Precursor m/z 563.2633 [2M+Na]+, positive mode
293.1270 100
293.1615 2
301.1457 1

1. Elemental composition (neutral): C16H18N2O2
2. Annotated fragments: 293.1270 C16H18N2NaO2+
3. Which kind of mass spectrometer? Bruker timsTOF Pro 2
4. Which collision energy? 20 eV
5. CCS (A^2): 245.5
